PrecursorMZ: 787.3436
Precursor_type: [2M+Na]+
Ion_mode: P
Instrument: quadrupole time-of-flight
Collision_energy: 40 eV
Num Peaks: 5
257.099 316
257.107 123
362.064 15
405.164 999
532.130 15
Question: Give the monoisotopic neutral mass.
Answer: 382.1753
Question: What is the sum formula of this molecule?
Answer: C19H22N6O3
